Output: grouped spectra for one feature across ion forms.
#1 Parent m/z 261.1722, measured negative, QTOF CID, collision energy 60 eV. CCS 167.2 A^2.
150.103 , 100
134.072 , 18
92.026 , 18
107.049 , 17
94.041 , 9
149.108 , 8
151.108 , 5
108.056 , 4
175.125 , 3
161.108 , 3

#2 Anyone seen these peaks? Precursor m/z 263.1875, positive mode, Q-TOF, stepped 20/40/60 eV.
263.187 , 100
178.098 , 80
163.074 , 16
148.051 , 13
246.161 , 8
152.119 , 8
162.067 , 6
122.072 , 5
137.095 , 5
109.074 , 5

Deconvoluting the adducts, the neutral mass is 262.1795 from 261.1722 as [M-H]-; 262.1802 from 263.1875 as [M+H]+.
FORMULA	C14H22N4O
FRAGMENTS	from the [M-H]- precursor, 150.103 C8H12N3-, 149.108 C9H13N2-, 134.072 C7H8N3-, 94.041 C4H4N3-, 92.026 C4H2N3-
SMILES	CC(C)(C)c1nccc(NC2CCCC2C(N)=O)n1
